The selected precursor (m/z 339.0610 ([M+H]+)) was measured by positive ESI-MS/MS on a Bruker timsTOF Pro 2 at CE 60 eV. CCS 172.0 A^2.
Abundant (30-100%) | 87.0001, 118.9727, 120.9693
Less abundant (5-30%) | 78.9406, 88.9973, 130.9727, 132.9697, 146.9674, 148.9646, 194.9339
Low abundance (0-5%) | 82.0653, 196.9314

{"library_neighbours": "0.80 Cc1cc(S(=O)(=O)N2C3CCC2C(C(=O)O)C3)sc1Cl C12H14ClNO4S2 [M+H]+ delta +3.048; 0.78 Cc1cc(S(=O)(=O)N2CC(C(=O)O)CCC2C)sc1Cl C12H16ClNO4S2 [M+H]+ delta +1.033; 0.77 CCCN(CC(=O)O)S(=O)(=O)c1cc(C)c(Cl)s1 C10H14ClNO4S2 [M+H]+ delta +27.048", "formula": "C12H19ClN2O3S2", "name": "({4-[(5-chloro-4-methylthiophen-2-yl)sulfonyl]morpholin-2-yl}methyl)dimethylamine", "smiles": "Cc1cc(S(=O)(=O)N2CCOC(CN(C)C)C2)sc1Cl"}
